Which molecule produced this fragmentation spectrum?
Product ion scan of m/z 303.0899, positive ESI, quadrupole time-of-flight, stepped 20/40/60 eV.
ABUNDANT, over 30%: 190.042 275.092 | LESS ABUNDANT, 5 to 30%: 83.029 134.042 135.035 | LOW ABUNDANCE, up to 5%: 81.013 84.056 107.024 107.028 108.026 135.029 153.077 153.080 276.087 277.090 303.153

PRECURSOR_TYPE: [M+H-H2O]+. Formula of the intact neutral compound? C14H13FN4O4. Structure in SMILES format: O=C(O)C1COCCN1C(=O)c1cnn(-c2ccc(F)cc2)n1.
